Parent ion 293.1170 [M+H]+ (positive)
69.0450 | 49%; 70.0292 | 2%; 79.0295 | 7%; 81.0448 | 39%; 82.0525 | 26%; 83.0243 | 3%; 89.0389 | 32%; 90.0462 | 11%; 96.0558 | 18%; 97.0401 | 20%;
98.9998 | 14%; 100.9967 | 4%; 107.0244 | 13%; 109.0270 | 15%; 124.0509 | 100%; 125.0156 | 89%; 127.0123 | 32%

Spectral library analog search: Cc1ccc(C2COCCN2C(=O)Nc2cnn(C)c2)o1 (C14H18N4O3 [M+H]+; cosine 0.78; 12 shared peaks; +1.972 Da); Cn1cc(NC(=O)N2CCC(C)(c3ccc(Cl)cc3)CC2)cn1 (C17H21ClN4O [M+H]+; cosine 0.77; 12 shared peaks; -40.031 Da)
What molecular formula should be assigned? C14H17ClN4O
Key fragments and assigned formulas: 125.0156 C7H6Cl+, 124.0509 C5H6N3O+, 89.0389 C7H5+, 81.0448 C4H5N2+, 69.0450 C3H5N2+
Diagnostic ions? 125.0156 = chlorobenzyl
Propose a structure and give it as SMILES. Clc1cccc(CN(CC)C(=O)Nc2cnn(C)c2)c1
Name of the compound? 1-[(3-chlorophenyl)methyl]-1-ethyl-3-(1-methyl-1H-pyrazol-4-yl)urea
MS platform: Bruker timsTOF Pro 2
Collision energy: 60 eV
Collision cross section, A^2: 173.0
